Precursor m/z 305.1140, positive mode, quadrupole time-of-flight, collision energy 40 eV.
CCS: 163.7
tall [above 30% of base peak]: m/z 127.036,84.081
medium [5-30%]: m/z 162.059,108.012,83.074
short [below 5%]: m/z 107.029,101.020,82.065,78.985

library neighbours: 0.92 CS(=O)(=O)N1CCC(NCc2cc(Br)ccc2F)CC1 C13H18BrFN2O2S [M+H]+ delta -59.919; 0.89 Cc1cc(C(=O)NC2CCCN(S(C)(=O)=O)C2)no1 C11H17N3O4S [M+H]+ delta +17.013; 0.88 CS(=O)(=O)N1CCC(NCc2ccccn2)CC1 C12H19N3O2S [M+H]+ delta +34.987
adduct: [M+H]+
neutral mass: 304.1057
candidate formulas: C21H14F2 (+1.2 ppm), C13H21O6P (-2.8 ppm), C13H18F2N2O2S (+3.3 ppm), C10H17ClF4N4 (-3.5 ppm), C11H20F3O4P (+5.2 ppm); 49 CHNOPSFCl formulas within 10 ppm
formula: C13H18F2N2O2S
fragments: 162.059 C6H12NO2S+; 127.036 C7H5F2+; 84.081 C5H10N+
smiles: CS(=O)(=O)N1CCC(NCc2cc(F)ccc2F)CC1
